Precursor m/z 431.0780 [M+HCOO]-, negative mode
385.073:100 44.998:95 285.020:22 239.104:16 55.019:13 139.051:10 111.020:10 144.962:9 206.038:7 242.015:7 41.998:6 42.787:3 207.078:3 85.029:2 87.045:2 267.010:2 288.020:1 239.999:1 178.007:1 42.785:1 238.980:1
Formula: C17H20Cl2N2O4
Which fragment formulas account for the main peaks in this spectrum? 385.073 C17H19Cl2N2O4-, 285.020 C12H11Cl2N2O2-, 44.998 CHO2-
Give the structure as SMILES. COC(=O)C(C)CNC(=O)C1CCCN1C(=O)c1cc(Cl)cc(Cl)c1
Instrument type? Orbitrap ID-X
Collision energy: stepped or merged NCE 15/20/60
